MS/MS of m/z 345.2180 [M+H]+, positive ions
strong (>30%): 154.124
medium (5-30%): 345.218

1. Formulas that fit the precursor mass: C20H28N2O3 (+2.1 ppm), C10H29FN8O2S (-3.2 ppm), C17H32ClF3O (+3.9 ppm), C14H30F2N2O5 (-4.5 ppm), C18H25FN6 (-5.1 ppm); 27 CHNOPSFCl formulas within 10 ppm
2. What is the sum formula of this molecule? C20H28N2O3
3. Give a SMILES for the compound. O=C(N1CCOC(c2ccccc2)C1)C1(N2CCOCC2)CCCC1
4. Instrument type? Bruker timsTOF Pro 2
5. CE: 20 eV
6. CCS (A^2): 183.3
